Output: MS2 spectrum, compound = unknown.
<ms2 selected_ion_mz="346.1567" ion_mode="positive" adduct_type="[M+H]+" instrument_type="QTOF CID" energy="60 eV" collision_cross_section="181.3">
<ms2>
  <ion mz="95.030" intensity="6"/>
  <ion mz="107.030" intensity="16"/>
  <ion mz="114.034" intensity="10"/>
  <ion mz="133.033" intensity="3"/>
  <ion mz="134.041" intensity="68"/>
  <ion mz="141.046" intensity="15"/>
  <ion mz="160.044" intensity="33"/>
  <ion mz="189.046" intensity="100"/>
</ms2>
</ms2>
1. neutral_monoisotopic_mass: 345.1489
2. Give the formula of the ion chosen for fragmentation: C18H21FN3O3+
3. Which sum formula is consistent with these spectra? C18H20FN3O3
4. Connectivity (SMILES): O=C(O)CCC1CCCCN1C(=O)c1ccn(-c2cccc(F)c2)n1
